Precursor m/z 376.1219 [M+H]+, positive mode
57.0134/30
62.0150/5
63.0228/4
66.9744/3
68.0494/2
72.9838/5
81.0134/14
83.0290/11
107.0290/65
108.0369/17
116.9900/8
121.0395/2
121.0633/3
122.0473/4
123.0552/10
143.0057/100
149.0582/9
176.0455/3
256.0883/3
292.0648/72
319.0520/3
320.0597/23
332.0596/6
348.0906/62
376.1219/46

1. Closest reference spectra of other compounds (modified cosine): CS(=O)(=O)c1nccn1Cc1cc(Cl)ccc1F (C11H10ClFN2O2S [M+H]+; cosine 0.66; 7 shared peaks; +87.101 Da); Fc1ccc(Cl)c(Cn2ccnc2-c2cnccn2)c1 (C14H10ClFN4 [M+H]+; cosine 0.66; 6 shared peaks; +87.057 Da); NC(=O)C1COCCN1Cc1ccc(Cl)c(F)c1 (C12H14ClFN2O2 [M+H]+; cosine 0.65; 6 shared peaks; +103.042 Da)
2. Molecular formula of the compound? C19H19ClFN3O2
3. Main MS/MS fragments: 348.0906 C17H16ClFN3O2+, 320.0597 C15H12ClFN3O2+, 292.0648 C14H12ClFN3O+, 143.0057 C7H5ClF+, 107.0290 C7H4F+
4. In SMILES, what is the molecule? CCOc1cc2ncnc(NCc3c(F)cccc3Cl)c2cc1OCC
5. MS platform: Orbitrap ID-X, MSn scans merged into one pseudo-MS2
6. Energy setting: stepped or merged NCE 20/40/45/60
